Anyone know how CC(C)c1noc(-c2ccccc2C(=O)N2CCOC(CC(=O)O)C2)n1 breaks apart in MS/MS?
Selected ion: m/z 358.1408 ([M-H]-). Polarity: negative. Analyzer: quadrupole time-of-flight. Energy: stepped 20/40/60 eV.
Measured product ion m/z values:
| m/z | rel. int. | ion |
|---|---|---|
| 118.0300 | 13 | C7H4NO- |
| 173.0481 | 8 | C10H7NO2- |
| 185.1093 | 7 |  |
| 187.0874 | 44 | C11H11N2O- |
| 222.1096 | 6 |  |
| 231.0786 | 23 |  |
| 252.1144 | 16 | C15H14N3O- |
| 266.1298 | 13 | C16H16N3O- |
| 269.1291 | 24 | C16H17N2O2- |
| 274.1141 | 11 |  |
| 296.1394 | 7 | C17H18N3O2- |
| 358.1396 | 100 | C18H20N3O5- |
